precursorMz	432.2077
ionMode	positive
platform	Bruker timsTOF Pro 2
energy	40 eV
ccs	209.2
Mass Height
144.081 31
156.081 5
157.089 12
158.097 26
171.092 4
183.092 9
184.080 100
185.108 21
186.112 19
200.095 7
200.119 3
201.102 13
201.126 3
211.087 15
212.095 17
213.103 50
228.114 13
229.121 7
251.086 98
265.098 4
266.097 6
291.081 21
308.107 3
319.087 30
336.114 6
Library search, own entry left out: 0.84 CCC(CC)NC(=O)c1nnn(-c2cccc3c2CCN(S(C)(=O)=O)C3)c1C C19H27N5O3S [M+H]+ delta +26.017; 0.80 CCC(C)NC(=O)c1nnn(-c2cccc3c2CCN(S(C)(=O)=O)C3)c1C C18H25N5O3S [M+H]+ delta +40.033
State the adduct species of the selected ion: [M+H]+
What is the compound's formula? C21H29N5O3S
Looking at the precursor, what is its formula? C21H30N5O3S+
Label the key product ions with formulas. 319.087 C14H15N4O3S+, 211.087 C13H11N2O+, 184.080 C9H14NOS+
Compound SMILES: Cc1c(C(=O)NC2CCCCCC2)nnn1-c1cccc2c1CCN(S(C)(=O)=O)C2
